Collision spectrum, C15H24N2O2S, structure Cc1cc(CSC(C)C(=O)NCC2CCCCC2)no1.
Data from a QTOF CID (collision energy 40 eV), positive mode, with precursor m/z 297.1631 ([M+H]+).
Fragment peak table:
small (0-5%): 85.011 [C4H5S+]	97.052 [C5H7NO+]	103.022 [C4H7OS+]	123.068 [C7H9NO+]	128.017 [C5H6NOS+]
medium (5-30%): 73.011 [C3H5S+]	80.050 [C5H6N+]	81.057 [C5H7N+]	87.027 [C4H7S+]	96.045 [C5H6NO+]	97.011	97.101 [C7H13+]	98.060 [C5H8NO+]	110.060 [C6H8NO+]	113.006 [C5H5OS+]	113.030 [C5H7NS+]	115.022 [C5H7OS+]	138.038 [C7H8NS+]
large (30-100%): 114.038 [C5H8NS+]	156.048 [C7H10NOS+]
CCS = 175.7
